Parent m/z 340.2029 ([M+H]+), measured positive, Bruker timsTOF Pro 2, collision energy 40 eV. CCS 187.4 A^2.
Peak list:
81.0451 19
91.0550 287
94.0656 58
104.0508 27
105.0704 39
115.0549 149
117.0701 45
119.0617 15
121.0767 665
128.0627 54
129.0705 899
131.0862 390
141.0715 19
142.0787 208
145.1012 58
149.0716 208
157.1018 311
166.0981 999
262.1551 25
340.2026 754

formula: C20H25N3O2
smiles: c1ccccc1C(CC1CCOC1)NC(=O)C1CCn2cncc2C1
